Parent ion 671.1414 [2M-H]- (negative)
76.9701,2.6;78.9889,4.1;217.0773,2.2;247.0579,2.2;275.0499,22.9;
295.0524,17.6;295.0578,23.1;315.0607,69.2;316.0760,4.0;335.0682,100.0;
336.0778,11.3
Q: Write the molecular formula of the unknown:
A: C13H15F3N2O3S
Q: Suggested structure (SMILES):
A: C(=O)(CCC(F)(F)F)Nc1cccc2c1CCN2S(C)(=O)=O
Q: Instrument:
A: Bruker timsTOF Pro 2
Q: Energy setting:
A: 40 eV
Q: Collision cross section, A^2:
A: 234.3
